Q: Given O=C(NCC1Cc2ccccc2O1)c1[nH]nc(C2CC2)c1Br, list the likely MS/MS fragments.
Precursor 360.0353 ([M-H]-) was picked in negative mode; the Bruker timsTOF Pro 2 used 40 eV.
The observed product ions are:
>30%: 78.919 [Br-], 184.972 [C6H6BrN2-]
5-30%: 117.930, 253.994 [C9H9BrN3O-]
<5%: 93.034 [C6H5O-], 131.050 [C9H7O-], 227.976 [C7H7BrN3O-]
Collision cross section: 252.3
